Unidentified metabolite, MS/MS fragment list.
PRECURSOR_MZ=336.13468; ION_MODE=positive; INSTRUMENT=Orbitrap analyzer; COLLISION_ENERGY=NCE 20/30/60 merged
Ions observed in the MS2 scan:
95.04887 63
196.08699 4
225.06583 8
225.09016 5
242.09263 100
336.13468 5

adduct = [M+H]+
neutral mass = 335.1270
precursor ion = C19H18N3O3+
fragments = 242.09263 C13H12N3O2+; 225.06583 C13H9N2O2+; 95.04887 C6H7O+
formula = C19H17N3O3
rdbe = 13
class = Organoheterocyclic compounds > Diazanaphthalenes > Benzodiazines
groups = alcohol; benzene ring; furan; pyrimidine
smiles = Cc1ccc(CNc2ncnc3ccc(-c4ccc(CO)o4)cc23)o1
